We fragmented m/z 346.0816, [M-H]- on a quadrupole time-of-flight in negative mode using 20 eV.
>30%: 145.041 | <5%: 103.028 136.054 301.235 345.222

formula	C17H12F3N3O2
fragments	145.041 C8H5N2O-
smiles	Cc1cc(NC(=O)c2cc(-c3cccnc3)on2)cc(C(F)(F)F)c1
